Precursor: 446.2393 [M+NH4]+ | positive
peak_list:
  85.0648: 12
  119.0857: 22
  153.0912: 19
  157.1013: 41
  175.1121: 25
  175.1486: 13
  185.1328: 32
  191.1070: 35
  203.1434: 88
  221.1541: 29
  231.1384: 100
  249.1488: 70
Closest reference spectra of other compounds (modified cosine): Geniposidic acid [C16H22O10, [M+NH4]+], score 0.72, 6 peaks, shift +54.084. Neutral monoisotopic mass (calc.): 428.2046. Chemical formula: C21H32O9. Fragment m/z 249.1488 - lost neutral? C6H15NO6. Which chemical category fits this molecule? Lipids and lipid-like molecules > Prenol lipids > Terpene glycosides. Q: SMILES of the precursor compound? C=CC1(C)CC(O)C2C(C)C(=O)OC2C1C(C)=COC1OC(CO)C(O)C(O)C1O. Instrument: Orbitrap ID-X. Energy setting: NCE 20%.
